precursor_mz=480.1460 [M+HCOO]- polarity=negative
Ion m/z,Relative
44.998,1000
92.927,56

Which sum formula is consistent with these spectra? C21H21N7O2S. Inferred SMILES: O=S(=O)(c1ccccc1)N1CCCN(c2ccc3nnc(-c4cccnc4)n3n2)CC1. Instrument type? Orbitrap ID-X. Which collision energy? NCE 20.
